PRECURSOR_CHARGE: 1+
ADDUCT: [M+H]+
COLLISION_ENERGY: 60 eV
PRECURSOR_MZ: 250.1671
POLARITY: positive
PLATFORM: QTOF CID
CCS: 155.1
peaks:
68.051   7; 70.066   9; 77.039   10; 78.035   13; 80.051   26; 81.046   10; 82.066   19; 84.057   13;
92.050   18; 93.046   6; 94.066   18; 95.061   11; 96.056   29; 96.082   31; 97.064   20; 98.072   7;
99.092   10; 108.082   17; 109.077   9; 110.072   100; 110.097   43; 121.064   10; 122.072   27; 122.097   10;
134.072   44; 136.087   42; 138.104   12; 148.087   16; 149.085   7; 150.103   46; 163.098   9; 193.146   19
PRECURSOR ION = C12H20N5O+
FORMULA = C12H19N5O
SMILES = Cc1nc(C2CCCN(C3CCNC3=O)C2)n[nH]1
NAME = 3-[3-(5-methyl-1H-1,2,4-triazol-3-yl)piperidin-1-yl]pyrrolidin-2-one
